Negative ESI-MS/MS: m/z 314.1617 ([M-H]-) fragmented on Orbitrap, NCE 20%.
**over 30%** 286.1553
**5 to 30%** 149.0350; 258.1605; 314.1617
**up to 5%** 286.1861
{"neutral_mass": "315.1695", "formula": "C16H21N5O2", "smiles": "Cc1cn2nnc(C(=O)N3CCCC3C3CCCC3)c2c(=O)[nH]1"}
